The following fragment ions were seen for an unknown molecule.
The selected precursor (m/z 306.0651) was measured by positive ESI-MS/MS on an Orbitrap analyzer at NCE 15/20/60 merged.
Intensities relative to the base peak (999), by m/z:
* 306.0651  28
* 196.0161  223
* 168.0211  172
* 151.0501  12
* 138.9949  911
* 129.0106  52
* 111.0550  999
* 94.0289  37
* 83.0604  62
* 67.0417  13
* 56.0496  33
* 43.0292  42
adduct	[M+H]+
formula	C14H12ClN3O3
groups	amide, benzene ring, furan, aryl chloride
smiles	O=C(CNC(=O)c1ccc(Cl)cc1)NN=Cc1ccoc1
